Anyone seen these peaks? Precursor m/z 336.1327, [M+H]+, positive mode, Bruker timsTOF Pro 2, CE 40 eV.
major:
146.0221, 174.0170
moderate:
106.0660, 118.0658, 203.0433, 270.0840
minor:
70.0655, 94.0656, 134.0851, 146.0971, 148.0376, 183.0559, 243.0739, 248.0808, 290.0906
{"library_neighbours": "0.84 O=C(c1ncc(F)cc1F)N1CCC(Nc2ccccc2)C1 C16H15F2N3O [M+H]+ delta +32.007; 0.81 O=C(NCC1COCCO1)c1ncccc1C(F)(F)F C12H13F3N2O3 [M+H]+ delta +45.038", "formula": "C17H16F3N3O", "fragments": "270.0840 C15H10F2N3+; 174.0170 C7H3F3NO+; 146.0221 C6H3F3N+", "diagnostic_ions": "70.0655 = pyrrolinium (proline/pyrrolidine immonium)", "rdbe": "10", "smiles": "O=C(c1ncccc1C(F)(F)F)N1CCC(Nc2ccccc2)C1"}
